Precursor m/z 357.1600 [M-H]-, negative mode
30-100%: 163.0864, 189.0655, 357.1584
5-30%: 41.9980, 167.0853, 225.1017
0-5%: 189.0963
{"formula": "C23H22N2O2", "precursor_ion": "C23H21N2O2-", "diagnostic_ions": "41.9980 = cyanate", "name": "N'-(2,2-diphenylacetyl)-3-phenylpropanehydrazide", "smiles": "O=C(CCc1ccccc1)NNC(=O)C(c1ccccc1)c1ccccc1", "instrument": "Orbitrap ID-X", "collision_energy": "NCE 20"}
